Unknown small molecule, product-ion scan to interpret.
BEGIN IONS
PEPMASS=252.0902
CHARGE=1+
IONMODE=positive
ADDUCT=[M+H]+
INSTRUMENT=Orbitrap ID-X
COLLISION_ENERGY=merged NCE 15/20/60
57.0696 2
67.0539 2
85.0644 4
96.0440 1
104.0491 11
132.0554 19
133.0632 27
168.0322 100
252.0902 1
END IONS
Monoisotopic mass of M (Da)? 251.0825. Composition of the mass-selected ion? C12H15ClN3O+. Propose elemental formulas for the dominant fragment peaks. 168.0322 C7H7ClN3+, 133.0632 C7H7N3+, 132.0554 C7H6N3+. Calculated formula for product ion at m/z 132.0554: C7H6N3+. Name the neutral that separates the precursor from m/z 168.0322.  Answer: C5H8O. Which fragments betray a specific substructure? 57.0696 = butyl cation. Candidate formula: C12H14ClN3O. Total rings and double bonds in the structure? 7. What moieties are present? pyridine; pyrazole. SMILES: c1ccc2c(CCl)nn(C3CCOCC3)c2n1.
